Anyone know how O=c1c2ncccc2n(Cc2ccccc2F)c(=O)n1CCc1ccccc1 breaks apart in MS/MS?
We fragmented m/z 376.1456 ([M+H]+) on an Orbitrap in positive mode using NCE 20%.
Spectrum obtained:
105.070[7]  109.045[2]  272.083[9]
376.145[100]
